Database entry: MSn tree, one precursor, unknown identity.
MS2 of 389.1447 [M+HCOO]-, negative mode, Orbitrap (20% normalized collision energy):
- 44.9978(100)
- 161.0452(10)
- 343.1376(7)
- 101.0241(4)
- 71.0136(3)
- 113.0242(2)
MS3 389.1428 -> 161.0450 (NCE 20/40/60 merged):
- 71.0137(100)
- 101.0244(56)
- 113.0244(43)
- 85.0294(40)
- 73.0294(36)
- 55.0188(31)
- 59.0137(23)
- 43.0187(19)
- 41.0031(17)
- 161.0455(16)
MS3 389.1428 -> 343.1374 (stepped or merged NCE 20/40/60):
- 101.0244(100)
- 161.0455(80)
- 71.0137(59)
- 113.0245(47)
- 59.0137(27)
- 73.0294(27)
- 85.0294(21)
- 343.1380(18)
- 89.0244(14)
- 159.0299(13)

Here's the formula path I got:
C17H25O10- -(C11H16O5)-> C6H9O5-
C17H25O10- -(CH2O2)-> C16H23O8-
Question: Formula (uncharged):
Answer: C16H24O8
Question: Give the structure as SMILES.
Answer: COc1ccc(C(OC2OC(CO)C(O)C(O)C2O)C(C)O)cc1
Question: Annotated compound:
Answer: 2-[2-hydroxy-1-(4-methoxyphenyl)propoxy]-6-(hydroxymethyl)oxane-3,4,5-triol
